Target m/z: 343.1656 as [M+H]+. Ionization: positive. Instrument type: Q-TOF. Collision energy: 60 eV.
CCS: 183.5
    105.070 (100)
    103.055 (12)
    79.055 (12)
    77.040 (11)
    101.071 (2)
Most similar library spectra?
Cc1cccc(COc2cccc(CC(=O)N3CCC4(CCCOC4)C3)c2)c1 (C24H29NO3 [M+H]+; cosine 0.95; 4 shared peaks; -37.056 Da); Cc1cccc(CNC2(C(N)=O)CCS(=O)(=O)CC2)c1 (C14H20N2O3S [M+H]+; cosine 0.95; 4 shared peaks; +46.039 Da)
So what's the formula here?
C19H22N2O4
Main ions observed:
105.070 C8H9+, 103.055 C8H7+, 79.055 C6H7+, 77.040 C6H5+
Report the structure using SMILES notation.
Cc1ccccc1CN(C)C(=O)NCCOc1ccc2c(c1)OCO2
